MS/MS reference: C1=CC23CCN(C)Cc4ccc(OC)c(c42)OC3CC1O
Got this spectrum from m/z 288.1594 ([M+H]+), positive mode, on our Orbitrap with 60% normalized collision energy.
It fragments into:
44.050 -- 6 C2H6N+
55.018 -- 14 C3H3O+
58.065 -- 7 C3H8N+
91.054 -- 3 C7H7+
105.070 -- 4 C8H9+
135.081 -- 4 C9H11O+
153.070 -- 5 C12H9+
165.070 -- 4 C13H9+
166.078 -- 5 C13H10+
169.065 -- 8 C12H9O+
170.073 -- 9 C12H10O+
175.076 -- 4 C11H11O2+
179.086 -- 4 C14H11+
181.065 -- 12 C13H9O+
182.073 -- 22 C13H10O+
183.044 -- 25 C12H7O2+
185.096 -- 8 C13H13O+
197.060 -- 8 C13H9O2+
198.068 -- 100 C13H10O2+
213.091 -- 25 C14H13O2+
